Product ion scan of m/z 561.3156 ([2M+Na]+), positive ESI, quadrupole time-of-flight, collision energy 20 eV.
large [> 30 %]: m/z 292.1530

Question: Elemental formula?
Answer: C14H23NO4
Question: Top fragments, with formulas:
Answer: 292.1530 C14H23NNaO4+
